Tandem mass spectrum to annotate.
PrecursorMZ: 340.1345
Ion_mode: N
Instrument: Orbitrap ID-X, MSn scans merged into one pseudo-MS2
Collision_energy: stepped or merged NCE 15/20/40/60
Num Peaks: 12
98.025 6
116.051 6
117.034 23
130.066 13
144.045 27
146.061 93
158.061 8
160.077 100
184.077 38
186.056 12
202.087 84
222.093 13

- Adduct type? [M-H]-
- Formula: C20H20FNO3
- Structure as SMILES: C(Cc1ccccc1F)C(=O)NCC(C)(O)c1cc2ccccc2o1
- Putative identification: N-[2-(1-benzofuran-2-yl)-2-hydroxypropyl]-3-(2-fluorophenyl)propanamide
